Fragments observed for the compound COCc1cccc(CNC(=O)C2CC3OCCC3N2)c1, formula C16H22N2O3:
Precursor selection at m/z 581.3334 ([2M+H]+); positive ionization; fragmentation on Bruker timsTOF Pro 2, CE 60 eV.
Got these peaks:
strong (>30%): 105.0701 112.0761
medium (5-30%): 94.0655 110.0607 135.0810
weak (<5%): 122.0972 152.1080 242.1177 259.1434
CCS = 228.2
